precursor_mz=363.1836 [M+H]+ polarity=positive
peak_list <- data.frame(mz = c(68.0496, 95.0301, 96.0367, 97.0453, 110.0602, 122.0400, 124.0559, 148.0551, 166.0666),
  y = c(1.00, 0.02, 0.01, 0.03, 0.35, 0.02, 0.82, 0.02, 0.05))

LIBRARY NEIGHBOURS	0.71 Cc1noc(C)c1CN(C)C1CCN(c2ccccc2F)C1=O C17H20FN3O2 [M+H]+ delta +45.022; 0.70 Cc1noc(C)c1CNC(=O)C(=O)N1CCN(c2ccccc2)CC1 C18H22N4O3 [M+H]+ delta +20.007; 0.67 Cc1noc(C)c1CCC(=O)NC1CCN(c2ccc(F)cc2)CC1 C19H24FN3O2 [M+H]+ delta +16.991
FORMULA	C18H23FN4O3
FRAGMENTS	124.0559 C7H7FN+; 110.0602 C6H8NO+; 68.0496 C4H6N+
SMILES	Cc1noc(C)c1CN(C)CC(=O)N(CCC(N)=O)c1ccc(F)cc1
NAME	3-(2-{[(3,5-dimethyl-1,2-oxazol-4-yl)methyl](methyl)amino}-N-(4-fluorophenyl)acetamido)propanamide
INSTRUMENT	Bruker timsTOF Pro 2
COLLISION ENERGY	60 eV
CCS	182.1
